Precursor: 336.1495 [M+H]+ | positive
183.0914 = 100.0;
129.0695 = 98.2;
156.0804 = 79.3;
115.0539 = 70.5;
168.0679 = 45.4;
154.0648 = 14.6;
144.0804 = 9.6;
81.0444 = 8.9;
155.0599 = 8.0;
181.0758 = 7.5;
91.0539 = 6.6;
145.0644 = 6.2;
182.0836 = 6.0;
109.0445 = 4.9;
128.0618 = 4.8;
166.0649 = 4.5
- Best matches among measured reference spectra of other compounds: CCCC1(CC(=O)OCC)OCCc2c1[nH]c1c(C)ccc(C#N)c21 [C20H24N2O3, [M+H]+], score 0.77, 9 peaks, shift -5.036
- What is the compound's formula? C20H18FN3O
- Assign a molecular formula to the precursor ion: C20H19FN3O+
- Key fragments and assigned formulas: 183.0914 C12H11N2+, 156.0804 C11H10N+, 115.0539 C9H7+
- Substructure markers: 91.0539 = benzyl/tropylium
- Structure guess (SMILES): c1cccc(C2c3nc[nH]c3CCN2C(=O)Cc2ccccc2F)c1
- Which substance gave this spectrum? 2-(2-FLUOROPHENYL)-1-{4-PHENYL-1H,4H,5H,6H,7H-IMIDAZO[4,5-C]PYRIDIN-5-YL}ETHAN-1-ONE
- Instrument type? Orbitrap ID-X
- Collision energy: 60% (normalized)
